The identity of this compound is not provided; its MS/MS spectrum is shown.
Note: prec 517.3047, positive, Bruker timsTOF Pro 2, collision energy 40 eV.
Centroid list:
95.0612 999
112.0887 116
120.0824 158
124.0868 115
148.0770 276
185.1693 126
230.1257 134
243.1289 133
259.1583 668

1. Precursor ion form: [2M+H]+
2. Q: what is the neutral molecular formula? C14H18N4O
3. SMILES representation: Cn1cc(CNC(=O)C(CN)c2ccccc2)cn1
